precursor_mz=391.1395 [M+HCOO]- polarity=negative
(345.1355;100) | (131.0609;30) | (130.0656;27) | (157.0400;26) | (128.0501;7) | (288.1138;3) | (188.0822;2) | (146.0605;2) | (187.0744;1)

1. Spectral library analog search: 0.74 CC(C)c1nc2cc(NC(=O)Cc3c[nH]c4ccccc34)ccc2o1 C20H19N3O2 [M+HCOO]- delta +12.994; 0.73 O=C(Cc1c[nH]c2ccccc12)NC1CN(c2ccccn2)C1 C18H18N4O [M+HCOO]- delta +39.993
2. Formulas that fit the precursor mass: C11H24ClFN4O5 (-1.8 ppm), C12H25ClF2N4OS (+2.1 ppm), C12H27FN2O4S2 (+4.8 ppm), C20H18N4O2 (-4.8 ppm); 37 CHNOPSFCl formulas within 5 ppm
3. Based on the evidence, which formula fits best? C20H18N4O2
4. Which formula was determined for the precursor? C21H19N4O4-
5. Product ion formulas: 345.1355 C20H17N4O2-; 157.0400 C9H5N2O-; 131.0609 C8H7N2-; 130.0656 C9H8N-; 128.0501 C9H6N-
6. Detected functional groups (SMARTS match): amide, benzene ring, indole
7. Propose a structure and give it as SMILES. CNC(=O)c1cc2cc(NC(=O)Cc3c[nH]c4ccccc34)ccc2[nH]1
8. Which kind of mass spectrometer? Orbitrap ID-X
9. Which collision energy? merged NCE 15/20/60
